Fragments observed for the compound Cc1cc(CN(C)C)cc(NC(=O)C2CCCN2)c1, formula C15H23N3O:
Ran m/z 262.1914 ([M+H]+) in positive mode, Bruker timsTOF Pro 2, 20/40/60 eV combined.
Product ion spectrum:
68.050:20[C4H6N+]  70.065:44[C4H8N+]  77.039:9[C6H5+]  105.070:8[C8H9+]  106.065:11[C7H8N+]  120.081:32[C8H10N+]  121.089:11[C8H11N+]  122.097:32[C8H12N+]  146.098:12[C10H12N+]  156.082:9[C11H10N+]  157.089:23[C11H11N+]  165.139:24[C10H17N2+]  172.113:14[C12H14N+]  189.139:100[C12H17N2+]  217.134:53[C13H17N2O+]  262.192:56[C15H24N3O+]
